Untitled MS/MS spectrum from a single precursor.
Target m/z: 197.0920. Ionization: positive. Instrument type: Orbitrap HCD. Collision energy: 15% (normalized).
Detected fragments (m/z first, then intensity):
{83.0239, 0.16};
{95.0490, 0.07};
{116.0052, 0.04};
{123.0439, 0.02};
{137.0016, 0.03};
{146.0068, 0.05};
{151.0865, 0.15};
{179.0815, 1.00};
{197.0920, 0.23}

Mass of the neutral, [M+H]+ basis: 197.0920 - 1.0073 = 196.0847 Da
Filtering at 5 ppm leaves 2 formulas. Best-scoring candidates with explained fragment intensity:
C9H12N2O3 -0.4 ppm, 92%
C7H14F2N2S +0.8 ppm, 0%
Since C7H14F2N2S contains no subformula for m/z 179.0815, and C9H12N2O3 yields C9H11N2O2+, the latter is preferred.
Formula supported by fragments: C9H12N2O3, -0.4 ppm, RDBE 5.
Main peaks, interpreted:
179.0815 C9H11N2O2+, loss of water (H2O)
151.0865 C8H11N2O+, loss of formic acid (or H2O + CO) (CH2O2)
95.0490 C6H7O+, loss of C3H6N2O2
83.0239 C3H3N2O+, loss of C6H10O2
Final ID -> Cc1noc(C2C(C(=O)O)C2(C)C)n1 | C9H12N2O3
